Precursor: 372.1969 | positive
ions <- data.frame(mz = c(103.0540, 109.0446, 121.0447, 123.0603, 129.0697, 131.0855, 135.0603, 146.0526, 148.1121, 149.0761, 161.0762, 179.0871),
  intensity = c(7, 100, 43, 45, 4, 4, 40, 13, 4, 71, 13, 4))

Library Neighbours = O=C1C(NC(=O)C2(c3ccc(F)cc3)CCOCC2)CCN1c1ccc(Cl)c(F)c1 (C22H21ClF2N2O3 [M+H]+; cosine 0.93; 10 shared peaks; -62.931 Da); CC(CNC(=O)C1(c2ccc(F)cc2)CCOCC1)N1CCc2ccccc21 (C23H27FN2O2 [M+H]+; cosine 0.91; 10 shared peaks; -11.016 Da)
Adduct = [M+H]+
Neutral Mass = 371.1897
Candidate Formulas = C22H26FNO3 (-0.1 ppm), C15H34NO5PS (+0.2 ppm), C19H31Cl2N3 (+0.3 ppm), C15H26FN7OS (-2.0 ppm), C17H29N3O4S (+4.7 ppm); 26 CHNOPSFCl formulas within 5 ppm
Formula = C22H26FNO3
Precursor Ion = C22H27FNO3+
Fragments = 149.0761 C10H10F+, 135.0603 C9H8F+, 123.0603 C8H8F+, 121.0447 C8H6F+, 109.0446 C7H6F+
Rdbe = 10
Smiles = Cc1cc(C)cc(C(O)CNC(=O)C2(c3ccc(F)cc3)CCOCC2)c1
Instrument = Orbitrap ID-X
Collision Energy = NCE 60
